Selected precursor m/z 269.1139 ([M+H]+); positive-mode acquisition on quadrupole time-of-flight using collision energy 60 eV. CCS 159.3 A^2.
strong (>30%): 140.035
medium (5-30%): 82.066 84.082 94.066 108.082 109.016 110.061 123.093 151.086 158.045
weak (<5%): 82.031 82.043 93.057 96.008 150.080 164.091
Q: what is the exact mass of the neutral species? 268.1059
Looking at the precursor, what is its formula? C12H17N2O5+
Key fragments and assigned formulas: 140.035 C6H6NO3+, 123.093 C7H11N2+, 110.061 C6H8NO+, 109.016 C5H3NO2+, 82.066 C5H8N+
Note: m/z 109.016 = C5H3NO2+
Neutral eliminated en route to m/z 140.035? C6H11NO2
Structurally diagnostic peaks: 84.082 = tetrahydropyridinium (piperidine type)
Empirical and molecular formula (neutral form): C12H16N2O5
What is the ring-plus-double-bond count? 6
Functional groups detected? carboxylic acid; amide; methoxy; piperidine
Annotated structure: COCc1cc(C(=O)N2CCCCC2C(=O)O)no1
